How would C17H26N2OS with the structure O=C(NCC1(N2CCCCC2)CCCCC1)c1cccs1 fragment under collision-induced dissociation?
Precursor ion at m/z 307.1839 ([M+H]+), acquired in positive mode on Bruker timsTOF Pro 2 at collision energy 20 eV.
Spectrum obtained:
86.0966 [26] [C5H12N+]
110.9904 [6] [C5H3OS+]
128.0169 [3] [C5H6NOS+]
140.0172 [4] [C6H6NOS+]
222.0952 [71] [C12H16NOS+]
224.0924 [4]
307.1844 [100] [C17H27N2OS+]
Collision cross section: 171.9
